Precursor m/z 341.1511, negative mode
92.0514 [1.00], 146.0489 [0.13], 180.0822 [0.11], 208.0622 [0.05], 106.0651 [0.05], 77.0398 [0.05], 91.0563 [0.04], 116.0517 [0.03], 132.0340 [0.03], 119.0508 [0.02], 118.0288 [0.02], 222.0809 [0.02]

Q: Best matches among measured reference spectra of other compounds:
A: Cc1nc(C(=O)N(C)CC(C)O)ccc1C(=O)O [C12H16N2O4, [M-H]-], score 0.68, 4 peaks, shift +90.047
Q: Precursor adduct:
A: [M-H]-
Q: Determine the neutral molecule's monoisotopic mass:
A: 342.1580
Q: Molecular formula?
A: C19H22N2O4
Q: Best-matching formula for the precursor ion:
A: C19H21N2O4-
Q: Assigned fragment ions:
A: 146.0489 C8H6N2O-, 106.0651 C7H8N-, 92.0514 C6H6N-
Q: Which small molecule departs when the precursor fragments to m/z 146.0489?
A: C11H15O3
Q: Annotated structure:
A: Cc1ncc(C(=O)O)cc1C(=O)N(Cc1ccccc1)CC(C)(C)O
Q: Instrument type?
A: Bruker timsTOF Pro 2
Q: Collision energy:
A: 60 eV
Q: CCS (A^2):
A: 186.0
